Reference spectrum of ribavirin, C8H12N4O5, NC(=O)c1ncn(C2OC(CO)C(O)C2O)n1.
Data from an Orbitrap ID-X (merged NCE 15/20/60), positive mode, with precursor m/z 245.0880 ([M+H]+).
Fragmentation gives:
faint, below 5%: 55.0176 [C3H3O+] / 57.0333 [C3H5O+] / 69.0080 / 133.0497 [C5H9O4+]
moderate, 5-30%: 70.0396 [C2H4N3+] / 96.0189 [C3H2N3O+]
intense, above 30% of base peak: 113.0457 [C3H5N4O+] / 114.0294
